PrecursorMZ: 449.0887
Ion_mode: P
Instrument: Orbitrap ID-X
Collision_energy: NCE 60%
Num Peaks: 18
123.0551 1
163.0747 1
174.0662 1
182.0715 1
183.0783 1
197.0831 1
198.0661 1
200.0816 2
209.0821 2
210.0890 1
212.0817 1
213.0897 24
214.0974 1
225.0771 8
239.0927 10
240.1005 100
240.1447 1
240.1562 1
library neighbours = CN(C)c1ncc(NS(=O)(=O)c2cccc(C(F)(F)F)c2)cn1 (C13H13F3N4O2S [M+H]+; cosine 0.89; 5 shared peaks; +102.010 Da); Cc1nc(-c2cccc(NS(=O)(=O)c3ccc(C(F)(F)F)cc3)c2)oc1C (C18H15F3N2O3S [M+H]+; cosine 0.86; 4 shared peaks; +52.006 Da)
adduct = [M+H]+
candidate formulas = C13H25Cl2F3N2O5S (+0.2 ppm), C31H10F2N2 (+0.5 ppm), C20H15F3N4O3S (-0.6 ppm), C14H14F6N4O6 (-0.7 ppm); 190 CHNOPSFCl formulas within 5 ppm
formula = C20H15F3N4O3S
fragments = 239.0927 C13H11N4O+, 225.0771 C12H9N4O+
rdbe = 14
smiles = COc1ccc2nc(-c3ccc(NS(=O)(=O)c4cccc(C(F)(F)F)c4)cc3)cn2n1
